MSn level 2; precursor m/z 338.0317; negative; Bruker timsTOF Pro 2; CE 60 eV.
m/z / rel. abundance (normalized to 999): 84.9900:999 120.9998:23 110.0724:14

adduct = [M-H]-
neutral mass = 339.0388
formula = C12H12F3NO5S
fragments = 84.9900 CF3O-
smiles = O=C(O)C1CCN(S(=O)(=O)c2ccccc2OC(F)(F)F)C1
